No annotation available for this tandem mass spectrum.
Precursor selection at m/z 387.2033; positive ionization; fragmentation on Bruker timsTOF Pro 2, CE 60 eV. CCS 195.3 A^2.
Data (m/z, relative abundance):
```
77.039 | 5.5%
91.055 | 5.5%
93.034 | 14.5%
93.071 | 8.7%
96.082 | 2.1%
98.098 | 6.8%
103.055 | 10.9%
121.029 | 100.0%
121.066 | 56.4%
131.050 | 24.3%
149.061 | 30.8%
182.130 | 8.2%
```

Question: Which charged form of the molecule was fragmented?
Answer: [M+H]+
Question: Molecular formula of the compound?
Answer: C20H26N4O4
Question: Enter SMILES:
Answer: CCOc1ccccc1C(=O)NCC(=O)N1CCC(C)(c2nc(C)no2)CC1
